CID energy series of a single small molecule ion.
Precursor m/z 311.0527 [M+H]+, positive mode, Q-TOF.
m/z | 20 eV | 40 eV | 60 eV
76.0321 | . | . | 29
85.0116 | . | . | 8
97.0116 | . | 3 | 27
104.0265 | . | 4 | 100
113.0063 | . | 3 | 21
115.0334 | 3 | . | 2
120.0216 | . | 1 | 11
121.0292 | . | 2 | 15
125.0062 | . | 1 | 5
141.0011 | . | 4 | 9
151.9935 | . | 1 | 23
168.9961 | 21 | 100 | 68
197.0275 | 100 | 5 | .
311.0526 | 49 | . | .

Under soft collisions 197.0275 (C9H9O3S+) leads; under hard collisions 104.0265 (C7H4O+) leads.
{"formula": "C13H14N2O3S2", "smiles": "CCS(=O)(=O)c1ccccc1C(=O)N=c1sccn1C"}
